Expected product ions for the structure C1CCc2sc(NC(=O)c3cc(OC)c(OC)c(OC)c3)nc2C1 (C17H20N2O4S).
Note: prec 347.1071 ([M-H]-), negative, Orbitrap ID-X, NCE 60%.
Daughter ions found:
(152.0405,1000) [C7H8N2S-]
(177.0118,200)
(164.0041,78) [C7H4N2OS-]
(67.0295,74)
(191.0274,44)
(272.0725,39) [C15H14NO2S-]
